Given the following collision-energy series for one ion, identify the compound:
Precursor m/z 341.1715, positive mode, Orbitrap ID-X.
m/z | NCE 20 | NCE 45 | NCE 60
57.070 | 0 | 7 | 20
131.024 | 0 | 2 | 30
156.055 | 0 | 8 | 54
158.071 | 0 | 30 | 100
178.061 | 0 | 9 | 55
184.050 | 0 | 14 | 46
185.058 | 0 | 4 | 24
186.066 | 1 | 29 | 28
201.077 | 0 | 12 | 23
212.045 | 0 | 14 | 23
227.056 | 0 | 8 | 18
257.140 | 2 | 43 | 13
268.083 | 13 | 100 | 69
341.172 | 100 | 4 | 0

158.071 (C9H8N3+) becomes the base peak at high energy, while 341.172 (C17H21N6O2+) holds that role at low energy.
ADDUCT	[M+H]+
FORMULA	C17H20N6O2
NAME	N-BUTYL-5-METHYL-1-[4-(3-METHYL-1,2,4-OXADIAZOL-5-YL)PYRIDIN-2-YL]-1H-PYRAZOLE-4-CARBOXAMIDE
SMILES	CCCCNC(=O)c1cnn(-c2cc(-c3nc(C)no3)ccn2)c1C
